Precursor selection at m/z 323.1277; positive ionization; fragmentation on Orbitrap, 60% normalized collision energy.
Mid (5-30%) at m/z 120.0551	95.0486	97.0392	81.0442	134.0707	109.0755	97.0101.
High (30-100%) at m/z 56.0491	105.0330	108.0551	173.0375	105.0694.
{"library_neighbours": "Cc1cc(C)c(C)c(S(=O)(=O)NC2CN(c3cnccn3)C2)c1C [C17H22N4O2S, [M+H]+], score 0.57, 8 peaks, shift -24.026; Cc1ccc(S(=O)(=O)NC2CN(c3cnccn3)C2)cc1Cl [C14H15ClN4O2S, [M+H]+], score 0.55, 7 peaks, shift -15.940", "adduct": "[M+H]+", "formula": "C13H18N6O2S", "fragments": "173.0375 C6H9N2O2S+, 108.0551 C5H6N3+, 56.0491 C3H6N+", "smiles": "c1(S(=O)(=O)NC2CN(c3cnccn3)C2)c(C)nn(C)c1C"}
